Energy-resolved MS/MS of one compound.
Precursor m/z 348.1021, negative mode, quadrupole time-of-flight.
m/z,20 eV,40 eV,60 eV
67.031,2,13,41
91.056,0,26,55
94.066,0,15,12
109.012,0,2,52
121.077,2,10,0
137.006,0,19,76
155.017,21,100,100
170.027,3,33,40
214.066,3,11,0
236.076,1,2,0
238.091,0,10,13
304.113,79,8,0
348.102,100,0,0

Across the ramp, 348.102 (C16H18N3O4S-) is the base peak at the low end and 155.017 (C7H7O2S-) at the high end.
Q: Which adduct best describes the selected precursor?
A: [M-H]-
Q: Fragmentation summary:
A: 304.113 C15H18N3O2S-; 238.091 C12H16NO2S-; 214.066 C8H12N3O2S-; 170.027 C7H8NO2S-; 155.017 C7H7O2S-; 137.006 C7H5OS-; 109.012 C6H5S-; 91.056 C7H7-
Q: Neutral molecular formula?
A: C16H19N3O4S
Q: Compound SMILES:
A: Cc1ccccc1S(=O)(=O)N1CCCC(n2cc(C(=O)O)cn2)C1
Q: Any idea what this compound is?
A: 1-[1-(2-methylbenzenesulfonyl)piperidin-3-yl]-1H-pyrazole-4-carboxylic acid
